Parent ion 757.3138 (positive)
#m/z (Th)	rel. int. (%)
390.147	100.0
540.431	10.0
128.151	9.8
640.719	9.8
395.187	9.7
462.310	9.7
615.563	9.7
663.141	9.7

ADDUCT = [2M+Na]+
NEUTRAL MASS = 367.1620
FORMULA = C17H20F3N5O
RDBE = 9
INSTRUMENT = Bruker timsTOF Pro 2
COLLISION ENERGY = 20/40/60 eV combined
CCS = 241.5
